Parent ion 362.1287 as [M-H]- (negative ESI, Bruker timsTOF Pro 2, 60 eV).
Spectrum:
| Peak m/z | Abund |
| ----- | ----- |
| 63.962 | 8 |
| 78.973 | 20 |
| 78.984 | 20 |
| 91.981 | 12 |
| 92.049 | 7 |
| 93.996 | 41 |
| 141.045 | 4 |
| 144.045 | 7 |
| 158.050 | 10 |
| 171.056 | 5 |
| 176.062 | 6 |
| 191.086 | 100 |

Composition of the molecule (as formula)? C16H21N5O3S. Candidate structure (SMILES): CS(=O)(=O)NCC1CCCN(C(=O)c2cn(-c3ccccc3)nn2)C1.
